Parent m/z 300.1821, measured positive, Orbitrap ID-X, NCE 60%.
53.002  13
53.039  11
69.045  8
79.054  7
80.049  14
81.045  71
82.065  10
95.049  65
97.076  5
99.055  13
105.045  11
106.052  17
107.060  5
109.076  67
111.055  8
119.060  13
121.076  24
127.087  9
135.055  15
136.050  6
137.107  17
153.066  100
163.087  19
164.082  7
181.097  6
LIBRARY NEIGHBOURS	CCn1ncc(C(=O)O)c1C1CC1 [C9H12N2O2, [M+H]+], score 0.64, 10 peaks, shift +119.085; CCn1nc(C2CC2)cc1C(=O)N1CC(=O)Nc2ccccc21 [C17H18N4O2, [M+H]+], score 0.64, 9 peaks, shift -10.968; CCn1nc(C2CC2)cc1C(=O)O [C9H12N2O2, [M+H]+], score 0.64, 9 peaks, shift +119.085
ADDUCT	[M+H]+
FORMULA	C16H21N5O
RDBE	9
SMILES	CCCc1nccnc1NC(=O)c1cc(C2CC2)nn1CC
